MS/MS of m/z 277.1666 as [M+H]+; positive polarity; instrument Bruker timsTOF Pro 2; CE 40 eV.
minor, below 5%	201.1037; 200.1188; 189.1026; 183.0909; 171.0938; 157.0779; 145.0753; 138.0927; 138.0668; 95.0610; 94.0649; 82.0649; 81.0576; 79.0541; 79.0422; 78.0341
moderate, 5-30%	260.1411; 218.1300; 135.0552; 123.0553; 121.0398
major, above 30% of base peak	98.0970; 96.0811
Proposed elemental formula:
C14H20N4O2
Annotated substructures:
amide; aniline nitrogen; pyridine; piperidine
Please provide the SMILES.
CC(=O)N1CCC(CNc2ccncc2C(N)=O)CC1
